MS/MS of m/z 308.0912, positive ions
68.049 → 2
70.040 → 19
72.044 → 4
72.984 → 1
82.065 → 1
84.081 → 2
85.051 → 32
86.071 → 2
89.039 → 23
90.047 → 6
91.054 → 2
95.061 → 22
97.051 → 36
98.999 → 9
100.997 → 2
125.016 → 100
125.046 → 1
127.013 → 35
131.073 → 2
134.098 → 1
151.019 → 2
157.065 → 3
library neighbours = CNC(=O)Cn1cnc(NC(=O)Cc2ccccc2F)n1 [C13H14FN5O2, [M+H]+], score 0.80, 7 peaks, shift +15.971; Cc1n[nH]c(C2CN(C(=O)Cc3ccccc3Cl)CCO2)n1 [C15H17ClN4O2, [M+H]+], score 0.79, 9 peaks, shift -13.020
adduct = [M+H]+
neutral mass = 307.0836
candidate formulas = C13H14ClN5O2 (+1.0 ppm), C8H19F2N3O3S2 (+1.1 ppm), C8H14ClF4N5O (+5.3 ppm), C15H14FNO5 (-5.5 ppm); 58 CHNOPSFCl formulas within 10 ppm
formula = C13H14ClN5O2
fragments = 125.016 C7H6Cl+; 97.051 C3H5N4+; 89.039 C7H5+; 85.051 C2H5N4+; 70.040 C2H4N3+
diagnostic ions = 125.016 = chlorobenzyl
smiles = CNC(=O)Cn1cnc(NC(=O)Cc2ccc(Cl)cc2)n1
instrument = Bruker timsTOF Pro 2
collision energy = 60 eV
ccs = 175.9
